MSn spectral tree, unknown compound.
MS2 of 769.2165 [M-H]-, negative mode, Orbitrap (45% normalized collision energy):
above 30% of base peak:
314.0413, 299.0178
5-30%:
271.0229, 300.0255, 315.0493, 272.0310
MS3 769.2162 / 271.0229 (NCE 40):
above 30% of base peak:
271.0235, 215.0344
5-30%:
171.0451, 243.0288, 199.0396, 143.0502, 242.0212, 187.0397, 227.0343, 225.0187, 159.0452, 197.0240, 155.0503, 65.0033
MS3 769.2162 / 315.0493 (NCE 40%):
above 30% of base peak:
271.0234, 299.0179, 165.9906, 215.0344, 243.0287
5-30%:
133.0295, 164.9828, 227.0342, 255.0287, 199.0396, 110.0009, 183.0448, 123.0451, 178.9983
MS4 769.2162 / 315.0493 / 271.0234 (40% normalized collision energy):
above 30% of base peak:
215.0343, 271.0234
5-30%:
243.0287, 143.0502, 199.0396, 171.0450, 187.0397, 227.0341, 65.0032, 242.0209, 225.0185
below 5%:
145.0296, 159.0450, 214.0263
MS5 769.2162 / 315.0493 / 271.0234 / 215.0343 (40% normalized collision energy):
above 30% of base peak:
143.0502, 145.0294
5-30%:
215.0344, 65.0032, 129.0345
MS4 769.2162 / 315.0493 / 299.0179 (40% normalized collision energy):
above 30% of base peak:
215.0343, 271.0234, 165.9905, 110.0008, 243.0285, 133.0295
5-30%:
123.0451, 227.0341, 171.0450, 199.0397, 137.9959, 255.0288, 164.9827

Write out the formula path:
C34H41O20-, minus C20H34O14 gives C14H7O6-
C34H41O20-, minus C18H30O13 gives C16H11O7-, minus C2H4O gives C14H7O6-, minus C2O2 gives C12H7O4-
C34H41O20-, minus C18H30O13 gives C16H11O7-, minus CH4 gives C15H7O7-
1. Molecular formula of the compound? C34H42O20
2. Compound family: Flavonoid glycosides
3. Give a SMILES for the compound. COc1c(O)cc2oc(-c3ccc(O)cc3)c(OC3OC(COC4OC(C)C(O)C(O)C4O)C(O)C(O)C3OC3OC(C)C(O)C(O)C3O)c(=O)c2c1O
